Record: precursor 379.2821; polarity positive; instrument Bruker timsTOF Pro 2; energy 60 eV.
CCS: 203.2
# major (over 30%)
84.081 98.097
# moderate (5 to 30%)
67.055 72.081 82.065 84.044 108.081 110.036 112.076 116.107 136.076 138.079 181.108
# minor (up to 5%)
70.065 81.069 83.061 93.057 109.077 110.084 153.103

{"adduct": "[M+H]+", "formula": "C19H34N6O2", "smiles": "Cc1c(C(=O)NCC(C)(C)N2CC(C)OC(C)C2)nnn1C1CCNCC1"}
